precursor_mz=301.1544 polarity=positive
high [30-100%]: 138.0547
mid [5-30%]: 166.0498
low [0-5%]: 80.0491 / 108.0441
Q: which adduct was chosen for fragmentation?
[M+H]+
Neutral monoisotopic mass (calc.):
300.1474
Candidate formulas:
C17H20N2O3 (-0.9 ppm), C9H24N4O5S (+1.3 ppm), C13H24F3O2P (+1.7 ppm), C9H22ClFN6O2 (-1.9 ppm), C11H26Cl2N4O (-4.1 ppm); 17 CHNOPSFCl formulas within 5 ppm
Top-ranked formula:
C17H20N2O3
Proposed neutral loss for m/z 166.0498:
C9H13N
Which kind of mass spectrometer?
Orbitrap ID-X
Which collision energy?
60% (normalized)
